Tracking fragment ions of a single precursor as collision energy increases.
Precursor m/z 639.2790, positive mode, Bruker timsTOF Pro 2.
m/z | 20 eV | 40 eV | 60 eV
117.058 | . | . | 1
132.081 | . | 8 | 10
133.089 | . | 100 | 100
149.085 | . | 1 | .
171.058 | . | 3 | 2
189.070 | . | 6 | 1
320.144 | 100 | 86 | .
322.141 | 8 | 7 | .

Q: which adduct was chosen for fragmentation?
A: [2M+H]+
Q: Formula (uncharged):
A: C16H21N3O2S
Q: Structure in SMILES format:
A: Cc1cccc2c1N(S(=O)(=O)c1cn(CC(C)C)cn1)CC2
